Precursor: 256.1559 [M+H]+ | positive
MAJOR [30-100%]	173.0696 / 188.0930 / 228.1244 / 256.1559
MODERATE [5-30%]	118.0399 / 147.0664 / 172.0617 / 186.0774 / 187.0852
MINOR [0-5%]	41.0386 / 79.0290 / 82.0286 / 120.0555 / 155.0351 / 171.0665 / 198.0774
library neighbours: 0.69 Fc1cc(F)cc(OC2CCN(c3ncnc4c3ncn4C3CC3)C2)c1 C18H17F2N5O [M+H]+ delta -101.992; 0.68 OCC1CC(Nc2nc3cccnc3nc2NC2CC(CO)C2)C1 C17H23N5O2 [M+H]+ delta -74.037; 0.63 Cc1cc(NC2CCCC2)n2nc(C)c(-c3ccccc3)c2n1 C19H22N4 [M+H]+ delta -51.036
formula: C14H17N5
precursor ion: C14H18N5+
fragments: 228.1244 C12H14N5+; 188.0930 C9H10N5+; 187.0852 C9H9N5+; 173.0696 C8H7N5+; 172.0617 C8H6N5+
neutral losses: C2H4 (ethylene) to 228.1244
smiles: Cc1nn(C)c2nc(NCC3CCC3)c(C#N)cc12
instrument: Orbitrap ID-X, MSn scans merged into one pseudo-MS2
collision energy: merged NCE 20/40/45/60
